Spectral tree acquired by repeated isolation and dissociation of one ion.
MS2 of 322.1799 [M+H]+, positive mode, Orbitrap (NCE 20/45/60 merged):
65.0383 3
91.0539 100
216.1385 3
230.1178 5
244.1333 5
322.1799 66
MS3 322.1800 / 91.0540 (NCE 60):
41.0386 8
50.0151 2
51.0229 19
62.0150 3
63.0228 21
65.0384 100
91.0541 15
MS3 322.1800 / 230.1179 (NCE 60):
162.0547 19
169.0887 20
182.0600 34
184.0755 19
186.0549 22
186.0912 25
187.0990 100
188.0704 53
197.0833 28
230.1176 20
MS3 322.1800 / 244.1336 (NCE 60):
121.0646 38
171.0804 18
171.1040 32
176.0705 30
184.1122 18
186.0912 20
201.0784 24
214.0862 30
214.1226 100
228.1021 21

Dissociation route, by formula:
C21H24NO2+, minus C14H17NO2 gives C7H7+
C21H24NO2+, minus C7H8 gives C14H16NO2+
C21H24NO2+, minus C6H6 gives C15H18NO2+
{"formula": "C21H23NO2", "smiles": "COc1ccc2c(c1)C(=O)N(Cc1ccccc1)C1CCCCC21"}
